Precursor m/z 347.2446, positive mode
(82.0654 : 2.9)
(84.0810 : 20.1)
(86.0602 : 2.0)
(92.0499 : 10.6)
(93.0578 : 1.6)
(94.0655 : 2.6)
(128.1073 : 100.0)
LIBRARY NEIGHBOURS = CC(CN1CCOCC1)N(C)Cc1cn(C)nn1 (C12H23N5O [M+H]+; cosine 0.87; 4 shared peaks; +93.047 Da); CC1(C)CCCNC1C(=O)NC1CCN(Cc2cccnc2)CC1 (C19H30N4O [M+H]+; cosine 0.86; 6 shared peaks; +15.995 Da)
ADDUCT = [M+H]+
FORMULA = C19H30N4O2
DIAGNOSTIC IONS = 84.0810 = tetrahydropyridinium (piperidine type)
RDBE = 7
SMILES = CC(C)(C(=O)NC1CCN(Cc2cccnc2)CC1)N1CCOCC1
INSTRUMENT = Bruker timsTOF Pro 2
COLLISION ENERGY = 60 eV
CCS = 185.7
